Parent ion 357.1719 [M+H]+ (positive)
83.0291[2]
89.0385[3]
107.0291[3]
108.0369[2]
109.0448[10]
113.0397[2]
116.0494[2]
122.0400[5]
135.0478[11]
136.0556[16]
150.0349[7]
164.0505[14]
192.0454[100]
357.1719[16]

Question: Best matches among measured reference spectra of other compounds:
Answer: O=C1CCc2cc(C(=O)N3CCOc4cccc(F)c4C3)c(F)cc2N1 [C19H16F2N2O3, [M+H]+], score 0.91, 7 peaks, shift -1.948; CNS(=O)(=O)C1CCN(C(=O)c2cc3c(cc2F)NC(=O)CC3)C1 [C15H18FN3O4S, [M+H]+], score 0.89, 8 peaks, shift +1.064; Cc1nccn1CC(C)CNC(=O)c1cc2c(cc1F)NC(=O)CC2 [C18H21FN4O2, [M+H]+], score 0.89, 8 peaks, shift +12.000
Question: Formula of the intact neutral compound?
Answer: C19H21FN4O2
Question: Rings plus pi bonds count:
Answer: 11
Question: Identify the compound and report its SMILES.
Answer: Cn1nccc1C1CCCN(C(=O)c2cc3c(cc2F)NC(=O)CC3)C1
Question: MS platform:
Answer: Orbitrap ID-X, MSn scans merged into one pseudo-MS2
Question: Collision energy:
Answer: merged NCE 20/30/40/60
